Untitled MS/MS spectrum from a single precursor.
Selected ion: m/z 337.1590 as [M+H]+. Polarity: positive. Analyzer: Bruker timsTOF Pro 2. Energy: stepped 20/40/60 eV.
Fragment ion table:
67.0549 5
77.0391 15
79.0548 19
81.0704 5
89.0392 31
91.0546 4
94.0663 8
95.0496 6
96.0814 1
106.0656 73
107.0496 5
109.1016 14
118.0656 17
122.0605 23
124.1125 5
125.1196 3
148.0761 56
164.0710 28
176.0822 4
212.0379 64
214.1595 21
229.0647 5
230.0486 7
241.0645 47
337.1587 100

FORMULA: C17H24N2O3S
SMILES: CC(=O)NCc1ccc(S(=O)(=O)N2CC3(CCCCC3)C2)cc1
